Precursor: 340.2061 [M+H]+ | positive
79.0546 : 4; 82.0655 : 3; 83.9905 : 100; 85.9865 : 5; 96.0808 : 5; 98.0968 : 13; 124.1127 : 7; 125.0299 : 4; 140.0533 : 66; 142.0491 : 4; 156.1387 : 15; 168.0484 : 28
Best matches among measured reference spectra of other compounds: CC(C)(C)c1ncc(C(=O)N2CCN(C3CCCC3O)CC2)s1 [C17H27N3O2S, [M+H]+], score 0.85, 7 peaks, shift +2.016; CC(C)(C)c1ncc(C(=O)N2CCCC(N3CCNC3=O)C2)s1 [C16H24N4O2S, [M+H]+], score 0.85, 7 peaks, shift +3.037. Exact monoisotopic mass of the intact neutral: 339.1980. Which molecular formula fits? C17H29N3O2S. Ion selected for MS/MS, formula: C17H30N3O2S+. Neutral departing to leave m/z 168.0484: C9H20N2O. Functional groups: amide; methoxy; tertiary amine; piperidine; thiazole. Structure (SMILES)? COCCN1CCC(CNC(=O)c2cnc(C(C)(C)C)s2)CC1. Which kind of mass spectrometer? Bruker timsTOF Pro 2. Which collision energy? 60 eV. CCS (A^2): 188.9.
